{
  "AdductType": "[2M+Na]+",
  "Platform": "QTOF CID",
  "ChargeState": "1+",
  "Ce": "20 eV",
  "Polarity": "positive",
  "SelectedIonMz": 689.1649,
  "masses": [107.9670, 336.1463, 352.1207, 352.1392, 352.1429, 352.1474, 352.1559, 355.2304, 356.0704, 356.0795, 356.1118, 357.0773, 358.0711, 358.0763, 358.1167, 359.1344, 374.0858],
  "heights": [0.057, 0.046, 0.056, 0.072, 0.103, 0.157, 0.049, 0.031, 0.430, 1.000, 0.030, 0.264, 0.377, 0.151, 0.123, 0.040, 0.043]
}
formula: C16H16ClN3O3
